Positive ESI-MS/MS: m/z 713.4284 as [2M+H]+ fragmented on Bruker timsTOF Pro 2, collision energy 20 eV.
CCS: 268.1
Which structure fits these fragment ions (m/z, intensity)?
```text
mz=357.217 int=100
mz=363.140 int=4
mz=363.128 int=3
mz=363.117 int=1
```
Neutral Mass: 356.2100
Formula: C21H28N2O3
